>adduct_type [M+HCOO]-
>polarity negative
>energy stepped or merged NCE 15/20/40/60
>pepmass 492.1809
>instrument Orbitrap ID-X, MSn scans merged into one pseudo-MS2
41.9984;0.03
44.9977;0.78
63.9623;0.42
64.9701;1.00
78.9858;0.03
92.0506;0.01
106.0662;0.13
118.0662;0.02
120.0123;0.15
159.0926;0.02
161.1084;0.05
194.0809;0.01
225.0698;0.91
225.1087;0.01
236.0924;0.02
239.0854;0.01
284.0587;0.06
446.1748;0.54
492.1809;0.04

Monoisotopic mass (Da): 447.1828. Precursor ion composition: C23H30N3O7S-. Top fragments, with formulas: 446.1748 C22H28N3O5S-, 225.0698 C10H13N2O2S-, 64.9701 HO2S-. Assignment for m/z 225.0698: C10H13N2O2S-. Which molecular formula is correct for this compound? C22H29N3O5S. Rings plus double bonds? 10. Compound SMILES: COc1ccc(CC(=O)NCCS(=O)(=O)N2CCN(c3ccccc3)CC2)cc1OC.
